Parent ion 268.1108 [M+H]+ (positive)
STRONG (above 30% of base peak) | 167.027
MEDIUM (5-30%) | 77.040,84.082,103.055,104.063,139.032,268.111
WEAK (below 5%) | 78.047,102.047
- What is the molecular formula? C14H18ClNO2
- Formula, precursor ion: C14H19ClNO2+
- Fragment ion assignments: 167.027 C9H8ClO+, 139.032 C8H8Cl+, 103.055 C8H7+
- Functional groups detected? amide, alcohol, benzene ring, pyrrolidine, aryl chloride
- Please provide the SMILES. Cc1cc(Cl)c(C(=O)N2CCCC2CO)cc1C
- Record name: [1-(2-chloro-4,5-dimethylbenzoyl)pyrrolidin-2-yl]methanol
- Instrument: Bruker timsTOF Pro 2
- Collision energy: stepped 20/40/60 eV
- CCS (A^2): 158.0
